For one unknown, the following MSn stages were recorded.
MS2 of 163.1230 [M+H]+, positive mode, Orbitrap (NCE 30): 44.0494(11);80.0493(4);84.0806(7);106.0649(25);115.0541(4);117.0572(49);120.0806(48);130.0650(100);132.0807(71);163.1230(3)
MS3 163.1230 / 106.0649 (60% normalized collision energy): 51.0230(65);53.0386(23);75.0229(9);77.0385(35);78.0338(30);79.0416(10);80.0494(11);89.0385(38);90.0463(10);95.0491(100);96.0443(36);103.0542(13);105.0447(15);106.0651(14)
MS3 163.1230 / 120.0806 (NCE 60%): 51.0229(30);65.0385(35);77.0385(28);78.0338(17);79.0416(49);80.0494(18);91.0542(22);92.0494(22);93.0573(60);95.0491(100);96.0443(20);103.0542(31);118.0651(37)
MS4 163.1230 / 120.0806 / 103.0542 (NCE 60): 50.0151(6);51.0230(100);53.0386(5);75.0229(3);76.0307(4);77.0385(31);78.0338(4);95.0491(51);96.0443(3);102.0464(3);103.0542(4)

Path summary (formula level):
C10H15N2+, minus C3H7N gives C7H8N+
C10H15N2+, minus C2H5N gives C8H10N+, minus H3N gives C8H7+
Predicted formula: C10H14N2. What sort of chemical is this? Pyridines and derivatives. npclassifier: Alkaloids > Nicotinic acid alkaloids > Pyridine alkaloids. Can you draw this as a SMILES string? CNCCC=Cc1cccnc1. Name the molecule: Metanicotine. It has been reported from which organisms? Duboisia hopwoodii.
